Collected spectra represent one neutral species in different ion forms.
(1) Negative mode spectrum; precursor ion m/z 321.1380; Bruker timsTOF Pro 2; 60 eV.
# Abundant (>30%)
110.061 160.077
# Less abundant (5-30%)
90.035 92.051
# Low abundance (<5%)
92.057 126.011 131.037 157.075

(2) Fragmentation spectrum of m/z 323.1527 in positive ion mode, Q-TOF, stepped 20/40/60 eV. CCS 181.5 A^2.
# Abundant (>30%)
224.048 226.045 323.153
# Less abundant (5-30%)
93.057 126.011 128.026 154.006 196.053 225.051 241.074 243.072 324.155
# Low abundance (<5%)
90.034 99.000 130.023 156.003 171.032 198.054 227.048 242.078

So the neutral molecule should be 322.1453 from 321.1380 as [M-H]-, 322.1454 from 323.1527 as [M+H]+.
{"formula": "C17H23ClN2O2", "fragments": "from the [M+H]+ precursor, 241.074 C11H14ClN2O2+, 224.048 C11H11ClNO2+, 154.006 C7H5ClNO+, 126.011 C6H5ClN+, 93.057 C6H7N+", "smiles": "CCCC(=O)Nc1ccc(Cl)c(C(=O)NC2CCCCC2)c1"}
